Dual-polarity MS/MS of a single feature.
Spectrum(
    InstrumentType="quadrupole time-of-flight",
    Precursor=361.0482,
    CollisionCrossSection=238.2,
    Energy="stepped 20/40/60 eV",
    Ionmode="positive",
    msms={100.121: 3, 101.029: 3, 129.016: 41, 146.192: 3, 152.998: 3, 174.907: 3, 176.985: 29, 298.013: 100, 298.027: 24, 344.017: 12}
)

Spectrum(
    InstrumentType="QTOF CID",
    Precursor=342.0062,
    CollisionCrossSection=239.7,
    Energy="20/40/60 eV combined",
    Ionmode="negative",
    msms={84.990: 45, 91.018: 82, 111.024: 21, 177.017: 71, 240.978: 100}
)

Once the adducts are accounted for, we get 343.0144 from 361.0482 as [M+NH4]+, 343.0135 from 342.0062 as [M-H]-.
- Determine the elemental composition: C11H9F4NO5S
- Key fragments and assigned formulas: from the [M-H]- precursor, 91.018 C6H3O-, 84.990 CF3O-
- Proposed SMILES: O=C(O)C1CCN1S(=O)(=O)c1c(F)cccc1OC(F)(F)F
